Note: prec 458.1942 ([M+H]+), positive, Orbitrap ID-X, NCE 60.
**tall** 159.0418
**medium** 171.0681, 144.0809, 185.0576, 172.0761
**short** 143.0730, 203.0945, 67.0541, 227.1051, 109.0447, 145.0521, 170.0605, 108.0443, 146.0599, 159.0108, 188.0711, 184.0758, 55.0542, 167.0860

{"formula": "C26H26F3NO3", "smiles": "O=C(O)CC1CCc2c1[nH]c1ccc(OCc3ccc(C4CCCC4)c(C(F)(F)F)c3)cc21", "name": "Etrasimod"}
